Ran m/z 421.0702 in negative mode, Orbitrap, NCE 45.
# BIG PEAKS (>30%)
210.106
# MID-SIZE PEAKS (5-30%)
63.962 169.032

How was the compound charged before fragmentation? [M-H]-. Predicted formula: C18H23BrN4OS. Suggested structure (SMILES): CCn1c(SCC(=O)Nc2ccc(Br)cc2)nnc1C1CCCCC1.
